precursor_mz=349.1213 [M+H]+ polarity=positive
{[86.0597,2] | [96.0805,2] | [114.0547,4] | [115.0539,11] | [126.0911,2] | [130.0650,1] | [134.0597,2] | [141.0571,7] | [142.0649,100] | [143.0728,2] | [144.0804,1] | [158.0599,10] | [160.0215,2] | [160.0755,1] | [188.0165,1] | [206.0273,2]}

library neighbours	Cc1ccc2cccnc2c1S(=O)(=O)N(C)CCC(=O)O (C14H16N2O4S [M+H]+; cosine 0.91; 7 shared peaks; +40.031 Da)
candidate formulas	C17H20N2O4S (-1.0 ppm), C15H14F2N6O2 (-1.7 ppm), C14H18F2N2O6 (+2.1 ppm), C17H18ClFN4O (-3.7 ppm); 48 CHNOPSFCl formulas within 5 ppm
formula	C17H20N2O4S
precursor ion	C17H21N2O4S+
groups	carboxylic acid, sulfonamide, benzene ring, pyridine, pyrrolidine
smiles	CCC1C(C(=O)O)CCN1S(=O)(=O)c1c(C)ccc2cccnc12
instrument	Orbitrap ID-X
collision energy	NCE 60%
